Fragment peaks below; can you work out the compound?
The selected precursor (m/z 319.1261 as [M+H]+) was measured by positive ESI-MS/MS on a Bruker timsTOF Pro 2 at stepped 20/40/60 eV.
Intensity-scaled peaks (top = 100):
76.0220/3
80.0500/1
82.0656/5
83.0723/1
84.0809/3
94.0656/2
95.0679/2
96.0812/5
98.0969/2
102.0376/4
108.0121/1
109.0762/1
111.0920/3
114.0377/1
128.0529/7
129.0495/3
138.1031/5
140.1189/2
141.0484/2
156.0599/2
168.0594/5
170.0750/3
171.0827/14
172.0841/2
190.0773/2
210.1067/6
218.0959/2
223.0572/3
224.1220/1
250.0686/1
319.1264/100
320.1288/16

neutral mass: 318.1184
precursor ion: C12H23N4O2S2+
fragments: 210.1067 C10H16N3S+; 128.0529 C6H10NS+; 96.0812 C6H10N+
diagnostic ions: 84.0809 = tetrahydropyridinium (piperidine type)
formula: C12H22N4O2S2
rdbe: 4
groups: aniline nitrogen, sulfonamide, piperidine
smiles: CC(C)c1nsc(N2CCCC(CNS(C)(=O)=O)C2)n1
